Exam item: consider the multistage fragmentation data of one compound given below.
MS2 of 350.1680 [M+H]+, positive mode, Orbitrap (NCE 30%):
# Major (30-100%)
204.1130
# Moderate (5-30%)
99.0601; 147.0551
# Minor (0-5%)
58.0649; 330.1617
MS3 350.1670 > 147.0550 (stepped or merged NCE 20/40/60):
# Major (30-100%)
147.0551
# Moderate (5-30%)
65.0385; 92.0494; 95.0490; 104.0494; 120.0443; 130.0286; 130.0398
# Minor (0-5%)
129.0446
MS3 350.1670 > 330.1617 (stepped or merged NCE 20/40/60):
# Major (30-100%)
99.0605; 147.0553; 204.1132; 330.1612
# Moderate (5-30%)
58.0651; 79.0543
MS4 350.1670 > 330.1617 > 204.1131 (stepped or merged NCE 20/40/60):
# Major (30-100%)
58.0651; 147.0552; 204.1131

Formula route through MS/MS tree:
C18H22F2N3O2+ -(C10H15F2NO)-> C8H7N2O+
C18H22F2N3O2+ -(FH)-> C18H21FN3O2+ -(C7H7FO)-> C11H14N3O+
Formula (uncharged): C18H21F2N3O2. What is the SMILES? CCN(Cc1nc2ccccc2c(=O)[nH]1)C(=O)C1CCC(F)(F)CC1.
